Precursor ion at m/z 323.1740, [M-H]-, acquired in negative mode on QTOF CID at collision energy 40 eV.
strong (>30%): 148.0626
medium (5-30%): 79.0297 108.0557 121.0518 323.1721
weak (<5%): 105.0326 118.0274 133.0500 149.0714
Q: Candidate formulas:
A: C16H20N8 (+0.6 ppm), C8H21F5N8 (+1.1 ppm), C13H21FN8O (-3.0 ppm), C11H26FN6O2P (-8.1 ppm), C12H26ClFN6O (-8.6 ppm); 26 CHNOPSFCl formulas within 10 ppm
Q: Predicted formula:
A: C16H20N8
Q: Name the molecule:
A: N-{1-methyl-1H-pyrazolo[3,4-d]pyrimidin-4-yl}-1-(6-methylpyridazin-3-yl)piperidin-3-amine
Q: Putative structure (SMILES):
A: C1(Nc2ncnc3c2cnn3C)CCCN(c2ccc(C)nn2)C1
